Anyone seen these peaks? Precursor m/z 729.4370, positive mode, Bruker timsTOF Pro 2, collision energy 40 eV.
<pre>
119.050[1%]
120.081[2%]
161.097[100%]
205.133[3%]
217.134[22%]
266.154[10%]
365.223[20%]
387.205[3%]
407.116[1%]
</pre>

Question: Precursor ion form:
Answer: [2M+H]+
Question: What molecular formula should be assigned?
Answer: C23H28N2O2
Question: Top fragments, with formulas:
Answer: 365.223 C23H29N2O2+; 266.154 C18H20NO+; 217.134 C13H17N2O+; 161.097 C11H13O+
Question: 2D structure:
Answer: CC1(C)Cc2cccc(CNc3cccc(CN4CCCCC4=O)c3)c2O1
Question: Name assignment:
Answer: 1-[(3-{[(2,2-dimethyl-2,3-dihydro-1-benzofuran-7-yl)methyl]amino}phenyl)methyl]piperidin-2-one
